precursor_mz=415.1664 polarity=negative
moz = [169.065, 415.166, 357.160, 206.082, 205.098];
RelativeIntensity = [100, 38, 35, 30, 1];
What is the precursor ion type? [M-H]-. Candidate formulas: C25H24N2O4 (+0.2 ppm), C18H38ClO2PS2 (-0.6 ppm), C22H28ClF3O2 (+1.6 ppm); 76 CHNOPSFCl formulas within 5 ppm. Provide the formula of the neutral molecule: C25H24N2O4. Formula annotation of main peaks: 357.160 C23H21N2O2-, 169.065 C12H9O-. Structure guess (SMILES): C(=O)(c1ccc(NC(=O)COc2ccc(-c3ccccc3)cc2)cc1)N1CCOCC1. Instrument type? Orbitrap ID-X. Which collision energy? NCE 20/30/60 merged.
